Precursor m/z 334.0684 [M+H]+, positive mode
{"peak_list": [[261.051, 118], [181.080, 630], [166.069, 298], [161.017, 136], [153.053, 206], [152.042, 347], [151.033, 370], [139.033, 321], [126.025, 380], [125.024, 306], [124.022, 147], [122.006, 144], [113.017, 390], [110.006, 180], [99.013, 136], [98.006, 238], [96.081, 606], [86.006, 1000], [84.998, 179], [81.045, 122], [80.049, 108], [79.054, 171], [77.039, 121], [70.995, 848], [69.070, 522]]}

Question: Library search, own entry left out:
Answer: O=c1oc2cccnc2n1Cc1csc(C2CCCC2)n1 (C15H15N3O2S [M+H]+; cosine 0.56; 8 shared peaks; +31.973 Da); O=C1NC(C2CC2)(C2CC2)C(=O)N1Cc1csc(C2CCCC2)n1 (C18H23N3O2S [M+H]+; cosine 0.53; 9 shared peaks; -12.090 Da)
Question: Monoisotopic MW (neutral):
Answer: 333.0606
Question: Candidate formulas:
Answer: C15H12F5NS (+0.2 ppm), C15H15N3O2S2 (+1.7 ppm), C10H16ClF3N3O2P (-2.9 ppm), C10H17ClFNO8 (-4.7 ppm), C11H15N3O7S (-5.8 ppm); 84 CHNOPSFCl formulas within 10 ppm
Question: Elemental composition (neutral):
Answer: C15H15N3O2S2
Question: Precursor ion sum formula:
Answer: C15H16N3O2S2+
Question: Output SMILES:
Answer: O=c1oc(-c2cccs2)nn1Cc1csc(C2CCCC2)n1
Question: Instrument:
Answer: Bruker timsTOF Pro 2
Question: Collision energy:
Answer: 60 eV
Question: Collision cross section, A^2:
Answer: 177.5
